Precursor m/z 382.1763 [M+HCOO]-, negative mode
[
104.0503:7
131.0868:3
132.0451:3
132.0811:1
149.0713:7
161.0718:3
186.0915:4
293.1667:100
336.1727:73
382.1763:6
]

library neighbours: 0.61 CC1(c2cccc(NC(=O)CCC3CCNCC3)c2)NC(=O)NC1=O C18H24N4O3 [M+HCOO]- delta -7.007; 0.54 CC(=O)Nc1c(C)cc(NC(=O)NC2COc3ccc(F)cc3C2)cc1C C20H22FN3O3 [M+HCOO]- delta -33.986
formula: C20H23N3O2
fragments: 336.1727 C20H22N3O2-; 293.1667 C19H21N2O-; 186.0915 C12H12NO-; 149.0713 C8H9N2O-; 131.0868 C10H11-; 104.0503 C7H6N-
neutral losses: CH2O2 (formic acid from the adduct) to 336.1727
smiles: Cc1ccccc1C1(CNC(=O)NC(C(N)=O)c2ccccc2)CC1
instrument: Bruker timsTOF Pro 2
collision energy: 20/40/60 eV combined
ccs: 195.9
